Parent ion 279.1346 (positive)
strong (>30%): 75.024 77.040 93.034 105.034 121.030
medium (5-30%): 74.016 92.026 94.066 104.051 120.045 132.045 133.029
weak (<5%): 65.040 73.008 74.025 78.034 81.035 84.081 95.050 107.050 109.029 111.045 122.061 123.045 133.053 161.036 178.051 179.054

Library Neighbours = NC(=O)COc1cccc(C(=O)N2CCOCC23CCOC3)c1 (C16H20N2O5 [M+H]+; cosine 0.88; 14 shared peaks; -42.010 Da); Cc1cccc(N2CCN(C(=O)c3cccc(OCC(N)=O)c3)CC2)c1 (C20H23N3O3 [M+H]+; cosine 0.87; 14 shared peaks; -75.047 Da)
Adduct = [M+H]+
Neutral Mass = 278.1267
Formula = C14H18N2O4
Fragments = 121.030 C7H5O2+; 105.034 C7H5O+; 104.051 C7H6N+; 94.066 C6H8N+; 93.034 C6H5O+; 77.040 C6H5+; 75.024 C6H3+; 74.016 C6H2+
Diagnostic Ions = 105.034 = benzoyl, 77.040 = phenyl
Groups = amide; alcohol; benzene ring
Name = 3-(carbamoylmethoxy)-N-[1-(hydroxymethyl)cyclopropyl]-N-methylbenzamide
Smiles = CN(C(=O)c1cccc(OCC(N)=O)c1)C1(CO)CC1
Instrument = Bruker timsTOF Pro 2
Collision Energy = 60 eV
Ccs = 162.6
